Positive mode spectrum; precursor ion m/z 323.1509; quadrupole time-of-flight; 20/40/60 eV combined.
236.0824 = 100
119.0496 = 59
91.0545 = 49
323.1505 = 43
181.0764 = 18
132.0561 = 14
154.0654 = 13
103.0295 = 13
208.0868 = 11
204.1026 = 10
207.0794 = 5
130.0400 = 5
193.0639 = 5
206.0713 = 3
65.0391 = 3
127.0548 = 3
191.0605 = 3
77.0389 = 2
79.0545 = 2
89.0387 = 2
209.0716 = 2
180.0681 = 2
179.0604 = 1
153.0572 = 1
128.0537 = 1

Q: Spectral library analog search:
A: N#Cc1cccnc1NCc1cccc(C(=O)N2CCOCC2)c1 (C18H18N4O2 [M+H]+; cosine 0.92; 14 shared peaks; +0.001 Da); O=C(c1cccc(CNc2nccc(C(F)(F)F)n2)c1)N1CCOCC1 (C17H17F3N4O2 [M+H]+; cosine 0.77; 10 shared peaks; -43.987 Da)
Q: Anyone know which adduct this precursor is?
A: [M+H]+
Q: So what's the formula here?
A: C18H18N4O2
Q: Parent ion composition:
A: C18H19N4O2+
Q: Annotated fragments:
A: 236.0824 C14H10N3O+, 119.0496 C8H7O+, 91.0545 C7H7+
Q: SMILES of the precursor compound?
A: O=C(c1cccc(CNc2ccc(C#N)cn2)c1)N1CCOCC1
